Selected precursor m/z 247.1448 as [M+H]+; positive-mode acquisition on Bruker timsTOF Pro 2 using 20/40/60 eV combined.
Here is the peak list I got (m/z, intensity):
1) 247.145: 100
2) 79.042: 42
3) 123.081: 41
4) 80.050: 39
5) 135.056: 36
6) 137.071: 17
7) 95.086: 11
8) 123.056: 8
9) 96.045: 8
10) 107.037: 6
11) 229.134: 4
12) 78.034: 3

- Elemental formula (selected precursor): C14H19N2O2+
- Anyone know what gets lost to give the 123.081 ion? C6H8N2O
- what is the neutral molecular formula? C14H18N2O2
- Calc. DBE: 7
- Structure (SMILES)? C=C(C)C1OCCC1CNC(=O)c1ccncc1
